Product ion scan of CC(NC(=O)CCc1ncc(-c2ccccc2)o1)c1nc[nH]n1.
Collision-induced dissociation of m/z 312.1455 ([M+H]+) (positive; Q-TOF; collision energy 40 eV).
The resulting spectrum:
158.0608 100 C10H8NO+
103.0545 74
200.0711 20 C12H10NO2+
96.0559 12 C4H6N3+
117.0703 8
172.0762 8 C11H10NO+
199.0874 5 C12H11N2O+
CCS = 179.6
